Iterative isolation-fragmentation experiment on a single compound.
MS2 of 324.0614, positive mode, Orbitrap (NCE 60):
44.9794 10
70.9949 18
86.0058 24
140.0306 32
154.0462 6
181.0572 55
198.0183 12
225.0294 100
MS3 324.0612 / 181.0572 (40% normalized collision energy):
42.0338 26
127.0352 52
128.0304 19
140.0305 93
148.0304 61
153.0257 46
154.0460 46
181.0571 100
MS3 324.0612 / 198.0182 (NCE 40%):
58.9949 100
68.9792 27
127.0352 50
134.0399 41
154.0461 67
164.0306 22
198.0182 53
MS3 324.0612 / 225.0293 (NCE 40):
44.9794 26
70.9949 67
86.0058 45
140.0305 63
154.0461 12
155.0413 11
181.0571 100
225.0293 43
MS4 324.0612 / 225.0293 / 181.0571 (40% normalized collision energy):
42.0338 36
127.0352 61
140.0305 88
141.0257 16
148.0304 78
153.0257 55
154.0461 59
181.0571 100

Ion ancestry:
C14H12F2N3O2S+, minus C4H5NO2 gives C10H7F2N2S+, minus CS gives C9H7F2N2+
Q: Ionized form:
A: [M+H]+
Q: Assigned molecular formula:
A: C14H11F2N3O2S
Q: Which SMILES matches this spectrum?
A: c1sc(Nc2c(F)cccc2F)nc1CN1C(=O)CCC1=O
